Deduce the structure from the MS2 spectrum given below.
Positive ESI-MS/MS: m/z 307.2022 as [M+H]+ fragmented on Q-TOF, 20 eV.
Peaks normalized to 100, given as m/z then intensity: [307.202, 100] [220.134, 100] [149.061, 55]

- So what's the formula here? C17H26N2O3
- What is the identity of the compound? 4-methoxy-2-methyl-N-[4-(morpholin-4-yl)butan-2-yl]benzamide
- Structural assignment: COc1ccc(C(=O)NC(C)CCN2CCOCC2)c(C)c1
